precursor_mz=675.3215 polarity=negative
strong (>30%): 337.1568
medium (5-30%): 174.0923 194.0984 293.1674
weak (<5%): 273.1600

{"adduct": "[2M-H]-", "formula": "C17H23FN2O4", "fragments": "337.1568 C17H22FN2O4-; 293.1674 C16H22FN2O2-; 194.0984 C11H13FNO-; 174.0923 C11H12NO-", "groups": "carboxylic acid; amide; benzene ring; aryl fluoride", "smiles": "CC(C)CC(=O)Nc1ccc(C(=O)NC(C(=O)O)C(C)C)cc1F", "instrument": "Bruker timsTOF Pro 2", "collision_energy": "20/40/60 eV combined", "ccs": "263.9"}
